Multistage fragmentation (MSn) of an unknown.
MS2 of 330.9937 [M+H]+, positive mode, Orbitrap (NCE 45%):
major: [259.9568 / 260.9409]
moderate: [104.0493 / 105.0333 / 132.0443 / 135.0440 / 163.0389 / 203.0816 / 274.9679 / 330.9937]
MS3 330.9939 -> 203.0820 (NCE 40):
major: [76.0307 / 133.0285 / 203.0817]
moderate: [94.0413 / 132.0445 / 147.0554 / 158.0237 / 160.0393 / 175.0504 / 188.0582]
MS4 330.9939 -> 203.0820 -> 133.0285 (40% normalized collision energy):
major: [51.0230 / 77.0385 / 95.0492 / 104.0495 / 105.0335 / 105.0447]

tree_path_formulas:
C11H12IN2O2+ -(HI)-> C11H11N2O2+
Formula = C11H11IN2O2
Smiles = CCc1nnc(-c2ccc(OC)c(I)c2)o1
Name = 2-ethyl-5-(3-iodo-4-methoxyphenyl)-1,3,4-oxadiazole
